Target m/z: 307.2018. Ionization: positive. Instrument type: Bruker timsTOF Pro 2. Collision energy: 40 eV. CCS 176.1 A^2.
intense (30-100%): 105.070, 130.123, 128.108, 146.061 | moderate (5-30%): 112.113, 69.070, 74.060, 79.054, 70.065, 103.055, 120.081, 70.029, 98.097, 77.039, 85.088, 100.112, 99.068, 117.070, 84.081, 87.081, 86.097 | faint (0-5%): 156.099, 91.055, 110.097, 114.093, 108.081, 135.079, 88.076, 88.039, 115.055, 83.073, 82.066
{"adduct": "[M+H]+", "neutral_mass": "306.1943", "formula": "C17H26N2O3", "rdbe": "6", "smiles": "CCC1(C)CN(C(=O)NCc2cccc(COC)c2)CCO1", "name": "2-ethyl-N-{[3-(methoxymethyl)phenyl]methyl}-2-methylmorpholine-4-carboxamide"}
